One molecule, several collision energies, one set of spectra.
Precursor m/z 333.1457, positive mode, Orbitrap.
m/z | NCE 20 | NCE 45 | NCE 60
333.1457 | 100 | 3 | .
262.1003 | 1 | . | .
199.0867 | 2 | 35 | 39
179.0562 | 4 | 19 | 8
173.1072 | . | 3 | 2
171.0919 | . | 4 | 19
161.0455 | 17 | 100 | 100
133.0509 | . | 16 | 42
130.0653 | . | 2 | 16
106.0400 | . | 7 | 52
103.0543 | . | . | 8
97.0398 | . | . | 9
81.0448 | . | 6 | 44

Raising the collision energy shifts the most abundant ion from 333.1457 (C18H17N6O+) to 161.0455 (C7H5N4O+).
- Ion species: [M+H]+
- Product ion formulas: 199.0867 C12H11N2O+; 171.0919 C11H11N2+; 161.0455 C7H5N4O+; 133.0509 C6H5N4+; 81.0448 C4H5N2+
- Provide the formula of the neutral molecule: C18H16N6O
- Annotation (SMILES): Cc1cc(C)n(-c2ccc(C(=O)Nc3cn4cccnc4n3)cc2)n1
